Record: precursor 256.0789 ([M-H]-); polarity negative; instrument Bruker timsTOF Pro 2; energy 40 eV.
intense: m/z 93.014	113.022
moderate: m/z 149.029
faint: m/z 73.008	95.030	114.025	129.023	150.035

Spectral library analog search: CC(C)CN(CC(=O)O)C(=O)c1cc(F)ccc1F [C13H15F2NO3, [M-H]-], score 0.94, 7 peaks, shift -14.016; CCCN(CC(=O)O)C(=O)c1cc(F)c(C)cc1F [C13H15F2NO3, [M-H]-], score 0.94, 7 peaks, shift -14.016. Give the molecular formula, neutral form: C12H13F2NO3. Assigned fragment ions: 149.029 C8H4FNO-; 113.022 C6H3F2-; 93.014 C6H2F-; 73.008 C6H-. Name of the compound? 2-[1-(2,3-difluorophenyl)-N-propylformamido]acetic acid. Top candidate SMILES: CCCN(CC(=O)O)C(=O)c1cccc(F)c1F.
